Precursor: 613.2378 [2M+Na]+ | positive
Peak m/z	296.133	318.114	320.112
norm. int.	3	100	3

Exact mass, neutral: 295.1242. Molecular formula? C15H21NO3S. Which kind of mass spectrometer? Bruker timsTOF Pro 2. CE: 40 eV. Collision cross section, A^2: 243.0.
